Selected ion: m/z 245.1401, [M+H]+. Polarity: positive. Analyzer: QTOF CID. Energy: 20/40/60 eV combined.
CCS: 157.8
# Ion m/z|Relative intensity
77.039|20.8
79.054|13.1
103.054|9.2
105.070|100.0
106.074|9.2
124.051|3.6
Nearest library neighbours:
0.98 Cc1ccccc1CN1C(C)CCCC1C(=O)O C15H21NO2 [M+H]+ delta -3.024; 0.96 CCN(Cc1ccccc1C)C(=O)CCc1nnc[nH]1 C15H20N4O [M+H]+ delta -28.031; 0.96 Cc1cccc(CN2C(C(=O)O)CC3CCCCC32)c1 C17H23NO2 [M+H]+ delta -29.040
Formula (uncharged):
C13H16N4O
Top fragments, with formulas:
124.051 C5H6N3O+, 105.070 C8H9+, 103.054 C8H7+, 79.054 C6H7+, 77.039 C6H5+
Structure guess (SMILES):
Cc1ccccc1CNC(=O)c1n[nH]c(C)c1N
